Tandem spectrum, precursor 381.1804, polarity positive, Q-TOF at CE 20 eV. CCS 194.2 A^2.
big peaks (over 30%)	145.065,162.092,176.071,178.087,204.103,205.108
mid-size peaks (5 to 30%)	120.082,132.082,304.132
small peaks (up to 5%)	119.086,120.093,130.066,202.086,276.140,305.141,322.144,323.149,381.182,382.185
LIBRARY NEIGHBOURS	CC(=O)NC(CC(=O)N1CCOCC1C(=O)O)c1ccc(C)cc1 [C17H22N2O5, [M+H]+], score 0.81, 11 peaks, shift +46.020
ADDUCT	[M+H]+
CANDIDATE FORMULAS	C19H28ClF3O2 (+0.3 ppm), C18H28F3O3P (+0.8 ppm), C22H24N2O4 (-1.3 ppm), C12H26Cl2N10 (+3.2 ppm), C15H30ClN4O3P (-3.4 ppm); 82 CHNOPSFCl formulas within 10 ppm
FORMULA	C22H24N2O4
PRECURSOR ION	C22H25N2O4+
RDBE	12
SMILES	CC(=O)NC(CC(=O)N1Cc2ccccc2CC1C(=O)O)c1ccc(C)cc1
NAME	2-[3-acetamido-3-(4-methylphenyl)propanoyl]-1,2,3,4-tetrahydroisoquinoline-3-carboxylic acid
